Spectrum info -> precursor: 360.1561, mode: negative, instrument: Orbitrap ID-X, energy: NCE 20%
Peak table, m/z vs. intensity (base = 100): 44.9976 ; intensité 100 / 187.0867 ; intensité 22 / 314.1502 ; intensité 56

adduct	[M+HCOO]-
candidate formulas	C17H21N3O3 (-1.3 ppm), C8H23FN7O3P (-1.6 ppm), C10H21N9OS (-3.4 ppm); 17 CHNOPSFCl formulas within 5 ppm
formula	C17H21N3O3
fragments	314.1502 C17H20N3O3-
groups	lactam, urea, benzene ring
smiles	O=C(NCC1CCCO1)Nc1cc2c3c(c1)CCN3C(=O)CC2
